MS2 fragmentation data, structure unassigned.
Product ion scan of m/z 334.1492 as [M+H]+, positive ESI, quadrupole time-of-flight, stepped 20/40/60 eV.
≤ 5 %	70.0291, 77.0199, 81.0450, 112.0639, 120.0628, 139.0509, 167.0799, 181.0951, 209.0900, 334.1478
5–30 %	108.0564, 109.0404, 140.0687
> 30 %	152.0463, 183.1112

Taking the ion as [M+H]+, the neutral mass is 334.1492 - 1.0073 = 333.1419 Da.
formula_candidates=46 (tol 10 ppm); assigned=C13H18F3N5O2; error=+2.0 ppm; rdbe=6
MS2 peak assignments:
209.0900 C8H12F3N2O+, loss of C5H7N3O
183.1112 C7H14F3N2+, loss of C6H5N3O2
167.0799 C6H10F3N2+, loss of C7H9N3O2
152.0463 C6H6N3O2+, loss of C7H13F3N2
140.0687 C5H9F3N+, loss of C8H10N4O2
Everything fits COc1nccc(NC(=O)N2CCN(C(C)C(F)(F)F)CC2)n1, a C13H18F3N5O2 molecule.
